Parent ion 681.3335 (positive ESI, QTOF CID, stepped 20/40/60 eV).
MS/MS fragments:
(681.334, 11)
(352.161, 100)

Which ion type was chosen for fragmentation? [2M+Na]+
Best-fit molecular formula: C16H22F3N3O
Precursor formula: C32H44F6N6NaO2+
